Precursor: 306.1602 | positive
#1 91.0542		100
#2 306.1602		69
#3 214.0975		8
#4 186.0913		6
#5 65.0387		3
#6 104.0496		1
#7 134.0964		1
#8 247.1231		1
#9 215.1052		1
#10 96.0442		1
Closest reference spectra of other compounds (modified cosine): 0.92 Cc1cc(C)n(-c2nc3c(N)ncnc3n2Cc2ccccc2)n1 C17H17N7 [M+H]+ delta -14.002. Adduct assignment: [M+H]+. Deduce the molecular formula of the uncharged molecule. C19H19N3O. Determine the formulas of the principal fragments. 214.0975 C12H12N3O+, 91.0542 C7H7+. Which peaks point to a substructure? 91.0542 = benzyl/tropylium. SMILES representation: CN(Cc1ccccc1)Cc1cc(=O)nc(-c2ccccc2)[nH]1. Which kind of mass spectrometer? Orbitrap ID-X. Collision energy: stepped or merged NCE 15/20/30/60.
